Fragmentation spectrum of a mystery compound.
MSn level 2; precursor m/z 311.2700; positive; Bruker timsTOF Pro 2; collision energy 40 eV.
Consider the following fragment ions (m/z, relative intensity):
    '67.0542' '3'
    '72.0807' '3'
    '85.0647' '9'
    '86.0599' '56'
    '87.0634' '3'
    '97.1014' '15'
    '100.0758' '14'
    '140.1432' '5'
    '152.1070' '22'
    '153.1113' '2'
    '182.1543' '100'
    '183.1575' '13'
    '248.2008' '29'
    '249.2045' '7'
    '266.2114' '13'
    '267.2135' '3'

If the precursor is [M+H]+, then M = 311.2700 - 1.0073 = 310.2627 Da.
3 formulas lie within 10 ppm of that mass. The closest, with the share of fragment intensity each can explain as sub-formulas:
C18H34N2O2 +2.2 ppm, 81%
C11H31FN8O +7.2 ppm, 15%
C13H32F2N6 -9.4 ppm, 1%
Record: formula C18H34N2O2; mass accuracy +2.2 ppm; RDBE 3; chosen by fragment support.
Interpreting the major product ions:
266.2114 C16H28NO2+, loss of dimethylamine or ethylamine (C2H7N)
248.2008 C16H26NO+, loss of C2H9NO
182.1543 C11H20NO+, loss of C7H15NO
152.1070 C9H14NO+, loss of C9H21NO
100.0758 C5H10NO+, loss of C13H25NO
97.1014 C7H13+, loss of C11H22N2O2
85.0647 C5H9O+, loss of C13H26N2O
Fragment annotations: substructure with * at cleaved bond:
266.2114 *CCN(CC1CCCCC1)C(=O)CC1(O)CCCC1
248.2008 *CCN(CC1CCCCC1)C(=O)CC1(*)CCCC1
182.1543 *CCN(CC1CCCCC1)C(=O)C*
97.1014 *CC1CCCCC1
Annotated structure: N-(cyclohexylmethyl)-N-[2-(dimethylamino)ethyl]-2-(1-hydroxycyclopentyl)acetamide (C18H34N2O2), OC1(CC(=O)N(CCN(C)C)CC2CCCCC2)CCCC1
